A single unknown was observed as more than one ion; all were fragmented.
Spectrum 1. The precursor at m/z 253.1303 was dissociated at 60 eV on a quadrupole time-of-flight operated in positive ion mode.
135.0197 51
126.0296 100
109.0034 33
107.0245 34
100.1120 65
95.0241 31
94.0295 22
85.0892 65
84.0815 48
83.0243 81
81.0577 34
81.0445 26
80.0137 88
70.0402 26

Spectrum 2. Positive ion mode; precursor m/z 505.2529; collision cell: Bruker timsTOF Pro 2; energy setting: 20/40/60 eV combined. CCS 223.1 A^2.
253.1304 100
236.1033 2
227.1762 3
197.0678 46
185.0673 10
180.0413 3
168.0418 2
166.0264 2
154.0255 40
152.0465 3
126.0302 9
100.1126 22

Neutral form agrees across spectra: 252.1230 from 253.1303 as [M+H]+; 252.1228 from 505.2529 as [2M+H]+.
What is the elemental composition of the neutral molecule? C11H16N4O3
Main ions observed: from the [2M+H]+ precursor, 253.1304 C11H17N4O3+; 197.0678 C7H9N4O3+; 185.0673 C6H9N4O3+; 154.0255 C5H4N3O3+; 100.1126 C6H14N+
Best-matching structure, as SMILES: CN(C(=O)c1[nH]c(=O)[nH]c(=O)c1N)C1CC1(C)C
Library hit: 5-amino-N-(2,2-dimethylcyclopropyl)-N-methyl-2,6-dioxo-1,2,3,6-tetrahydropyrimidine-4-carboxamide
